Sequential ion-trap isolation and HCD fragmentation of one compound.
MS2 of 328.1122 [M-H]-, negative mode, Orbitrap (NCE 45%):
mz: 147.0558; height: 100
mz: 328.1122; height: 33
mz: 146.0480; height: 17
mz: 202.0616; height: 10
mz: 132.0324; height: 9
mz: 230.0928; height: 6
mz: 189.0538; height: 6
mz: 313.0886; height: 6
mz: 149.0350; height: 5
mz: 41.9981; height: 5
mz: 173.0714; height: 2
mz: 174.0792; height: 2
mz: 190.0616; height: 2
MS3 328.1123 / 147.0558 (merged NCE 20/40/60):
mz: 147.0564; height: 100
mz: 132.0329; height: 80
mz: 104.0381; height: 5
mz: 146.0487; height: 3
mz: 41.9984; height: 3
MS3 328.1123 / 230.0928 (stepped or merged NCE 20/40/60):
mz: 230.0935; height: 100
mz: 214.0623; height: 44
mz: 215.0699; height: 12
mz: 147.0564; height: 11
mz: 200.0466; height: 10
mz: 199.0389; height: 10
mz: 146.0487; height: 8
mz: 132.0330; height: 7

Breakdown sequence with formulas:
C17H18N3O2S-, minus C9H11NOS gives C8H7N2O-
C17H18N3O2S-, minus C5H6S gives C12H12N3O2-
Which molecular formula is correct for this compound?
C17H19N3O2S
Can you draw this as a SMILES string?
CC(CNC(=O)c1ccc2[nH]c(=O)n(C)c2c1)Cc1cccs1
